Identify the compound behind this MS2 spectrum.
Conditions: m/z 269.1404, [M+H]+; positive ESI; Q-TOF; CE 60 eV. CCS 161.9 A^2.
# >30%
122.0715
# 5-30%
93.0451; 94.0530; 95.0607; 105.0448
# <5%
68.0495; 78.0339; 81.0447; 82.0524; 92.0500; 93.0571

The [M+H]+ assignment implies a neutral mass of 269.1404 - 1.0073 = 268.1331 Da.
Mass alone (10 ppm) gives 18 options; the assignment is C15H16N4O, error +2.7 ppm, RDBE 10.
Top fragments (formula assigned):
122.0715 C6H8N3+, loss of C9H9NO
105.0448 C6H5N2+, loss of C9H12N2O
95.0607 C5H7N2+, loss of C10H10N2O
94.0530 C5H6N2+, loss of C10H11N2O
93.0451 C5H5N2+, loss of C10H12N2O
Which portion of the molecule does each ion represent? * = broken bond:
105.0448 *NCc1ccccn1
95.0607 *Nc1ccc(*)cn1
94.0530 *Nc1ccc(*)cn1
93.0451 *Nc1ccc(*)cn1
Record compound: 1-(6-{[(pyridin-2-yl)methyl]amino}pyridin-3-yl)pyrrolidin-2-one [C15H16N4O] O=C1CCCN1c1ccc(NCc2ccccn2)nc1
